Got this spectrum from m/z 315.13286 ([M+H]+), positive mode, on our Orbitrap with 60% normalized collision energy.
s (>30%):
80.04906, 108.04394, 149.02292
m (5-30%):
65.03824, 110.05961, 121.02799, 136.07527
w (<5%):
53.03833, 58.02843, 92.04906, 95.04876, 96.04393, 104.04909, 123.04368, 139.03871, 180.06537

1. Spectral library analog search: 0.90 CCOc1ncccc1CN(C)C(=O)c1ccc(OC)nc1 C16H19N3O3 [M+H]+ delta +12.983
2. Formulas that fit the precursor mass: C13H22F3O3P (-0.9 ppm), C18H19FN2S (+0.9 ppm), C11H27N2O2PS2 (+1.4 ppm), C10H15FN8O3 (+1.5 ppm), C17H18N2O4 (-3.4 ppm); 23 CHNOPSFCl formulas within 5 ppm
3. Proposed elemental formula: C17H18N2O4
4. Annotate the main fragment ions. 149.02292 C8H5O3+; 108.04394 C6H6NO+; 80.04906 C5H6N+
5. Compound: N-[(2-ETHOXYPYRIDIN-3-YL)METHYL]-N-METHYL-2H-1,3-BENZODIOXOLE-5-CARBOXAMIDE
6. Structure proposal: CCOc1ncccc1CN(C)C(=O)c1ccc2c(c1)OCO2
